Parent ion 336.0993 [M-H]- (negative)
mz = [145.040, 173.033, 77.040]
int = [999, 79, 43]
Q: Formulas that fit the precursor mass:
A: C18H15N3O4 (+1.0 ppm), C10H20Cl2F3N5 (+5.3 ppm), C11H20FN5O2S2 (+6.9 ppm), C9H22F2N3O4PS (+8.6 ppm); 70 CHNOPSFCl formulas within 10 ppm
Q: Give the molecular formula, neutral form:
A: C18H15N3O4
Q: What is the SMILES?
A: COC(=O)c1ccccc1NC(=O)Cn1cnc2ccccc2c1=O
Q: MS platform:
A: Bruker timsTOF Pro 2
Q: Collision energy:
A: 60 eV
Q: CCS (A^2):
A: 178.1
